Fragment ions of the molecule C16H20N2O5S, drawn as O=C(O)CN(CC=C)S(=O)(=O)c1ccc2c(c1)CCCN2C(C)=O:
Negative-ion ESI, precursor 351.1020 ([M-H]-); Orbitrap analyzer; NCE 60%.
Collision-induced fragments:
- Tall (30-100%): 174.0918
- Medium (5-30%): 41.0028 / 63.9619 / 64.9698 / 132.0813 / 238.0536
- Short (0-5%): 59.0133 / 190.0864
